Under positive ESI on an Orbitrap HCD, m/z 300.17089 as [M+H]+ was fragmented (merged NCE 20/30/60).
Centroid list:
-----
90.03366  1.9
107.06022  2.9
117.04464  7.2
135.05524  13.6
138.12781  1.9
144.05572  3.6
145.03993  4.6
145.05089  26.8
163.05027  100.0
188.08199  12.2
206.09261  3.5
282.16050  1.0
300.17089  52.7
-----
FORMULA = C17H21N3O2
GROUPS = amide; benzene ring; imidazole
SMILES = O=C(c1cccc2[nH]cnc12)N1CCOCC2(CCCC2)C1
NAME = 10-(1H-1,3-benzodiazole-4-carbonyl)-7-oxa-10-azaspiro[4.6]undecane
